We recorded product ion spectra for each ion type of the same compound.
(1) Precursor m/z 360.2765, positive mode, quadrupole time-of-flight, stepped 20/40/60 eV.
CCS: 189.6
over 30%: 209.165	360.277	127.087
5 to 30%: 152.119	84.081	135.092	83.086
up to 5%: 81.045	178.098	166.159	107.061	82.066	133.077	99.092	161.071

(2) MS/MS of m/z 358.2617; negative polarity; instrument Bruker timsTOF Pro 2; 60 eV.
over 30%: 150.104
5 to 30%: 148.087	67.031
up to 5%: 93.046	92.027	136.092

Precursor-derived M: 359.2692 from 360.2765 as [M+H]+; 359.2690 from 358.2617 as [M-H]-.
Q: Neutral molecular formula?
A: C20H33N5O
Q: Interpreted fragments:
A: from the [M+H]+ precursor, 209.165 C12H21N2O+, 152.119 C8H14N3+, 135.092 C8H11N2+, 127.087 C6H11N2O+, 84.081 C5H10N+
Q: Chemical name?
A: N-[(1-cyclohexylpyrrolidin-2-yl)methyl]-2-(1H-pyrazol-3-yl)piperidine-1-carboxamide
Q: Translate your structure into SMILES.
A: O=C(NCC1CCCN1C1CCCCC1)N1CCCCC1c1cc[nH]n1
